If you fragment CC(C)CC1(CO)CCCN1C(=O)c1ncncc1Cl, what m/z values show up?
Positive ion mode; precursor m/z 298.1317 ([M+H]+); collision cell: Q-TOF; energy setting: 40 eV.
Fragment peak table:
79.0553 11
81.0705 45
85.9796 16
95.0862 10
96.0816 92
110.0606 3
112.9907 100
123.1173 11
138.1291 3
140.1434 6
140.9857 59
160.0879 4
170.0118 27
196.0640 15
Ion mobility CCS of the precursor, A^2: 164.2
